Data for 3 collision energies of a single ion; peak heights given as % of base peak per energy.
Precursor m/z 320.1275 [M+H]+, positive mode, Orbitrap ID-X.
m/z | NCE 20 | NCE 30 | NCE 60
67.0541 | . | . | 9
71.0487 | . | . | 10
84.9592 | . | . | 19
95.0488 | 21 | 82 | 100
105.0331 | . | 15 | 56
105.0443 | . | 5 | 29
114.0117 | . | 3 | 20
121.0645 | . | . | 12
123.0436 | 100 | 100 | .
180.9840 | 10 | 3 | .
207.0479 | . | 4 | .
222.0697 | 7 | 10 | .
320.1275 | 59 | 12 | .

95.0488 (C6H7O+) becomes the base peak at high energy, while 123.0436 (C7H7O2+) holds that role at low energy.
Question: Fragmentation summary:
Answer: 123.0436 C7H7O2+; 105.0331 C7H5O+; 95.0488 C6H7O+
Question: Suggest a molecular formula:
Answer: C20H17NO3
Question: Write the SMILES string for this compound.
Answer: COc1ccccc1Oc1ccc(NC(=O)c2ccccc2)cc1
Question: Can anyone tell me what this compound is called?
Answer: N-[4-(2-methoxyphenoxy)phenyl]benzamide
